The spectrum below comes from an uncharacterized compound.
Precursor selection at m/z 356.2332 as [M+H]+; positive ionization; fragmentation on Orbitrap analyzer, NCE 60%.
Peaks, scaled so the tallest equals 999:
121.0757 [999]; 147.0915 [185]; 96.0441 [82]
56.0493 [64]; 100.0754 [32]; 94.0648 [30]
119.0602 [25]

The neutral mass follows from [M+H]+ as 356.2332 - 1.0073 = 355.2259 Da.
Mass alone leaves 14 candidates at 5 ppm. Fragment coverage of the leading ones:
C21H29N3O2 -0.2 ppm, 100%
C18H30FN3O3 -3.4 ppm, 100%
C14H26FN9O +4.2 ppm, 100%
Candidate C21H29N3O2 preferred (-0.2 ppm, RDBE 9); candidates such as C18H30FN3O3 achieve the same coverage only with more heteroatom kinds.
Top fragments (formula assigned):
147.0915 C9H11N2+, loss of C12H19NO2
121.0757 C7H9N2+, loss of C14H21NO2
100.0754 C5H10NO+, loss of C16H20N2O
96.0441 C5H6NO+, loss of C16H24N2O
56.0493 C3H6N+, loss of C18H24N2O2
Substructures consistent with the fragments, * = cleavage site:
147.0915 *CCN(CC*)c1ccccn1
Match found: C21H29N3O2 / CCCc1ccc(OCC(O)CN2CCN(c3ccccn3)CC2)cc1
